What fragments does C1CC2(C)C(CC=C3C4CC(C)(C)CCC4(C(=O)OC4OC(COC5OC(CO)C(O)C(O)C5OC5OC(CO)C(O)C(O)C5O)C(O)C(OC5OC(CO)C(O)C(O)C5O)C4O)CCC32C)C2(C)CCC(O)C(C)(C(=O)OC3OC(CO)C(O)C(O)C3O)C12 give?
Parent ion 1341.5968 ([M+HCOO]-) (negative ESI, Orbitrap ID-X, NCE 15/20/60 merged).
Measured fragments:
Tall: 71.0135 [C3H3O2-] 101.0241 [C4H5O3-] 113.0244 [C5H5O3-] 85.0292 [C4H5O2-] 485.3250 179.0556 [C6H11O6-] 89.0242 [C3H5O3-] 73.0292 [C3H5O2-] 161.0456 [C6H9O5-] 423.3275
